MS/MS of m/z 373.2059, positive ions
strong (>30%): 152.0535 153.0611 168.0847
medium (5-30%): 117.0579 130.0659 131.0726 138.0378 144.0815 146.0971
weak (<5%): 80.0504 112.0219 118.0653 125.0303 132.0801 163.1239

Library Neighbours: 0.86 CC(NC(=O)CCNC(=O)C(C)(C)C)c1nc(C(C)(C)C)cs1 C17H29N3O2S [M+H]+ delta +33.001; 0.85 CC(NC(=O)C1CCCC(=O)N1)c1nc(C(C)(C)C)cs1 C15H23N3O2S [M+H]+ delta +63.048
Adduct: [M+H]+
Formula: C20H28N4OS
Smiles: CC(NC(=O)N1CCC(c2ccncc2)CC1)c1nc(C(C)(C)C)cs1
Instrument: Bruker timsTOF Pro 2
Collision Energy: 60 eV
Ccs: 198.2
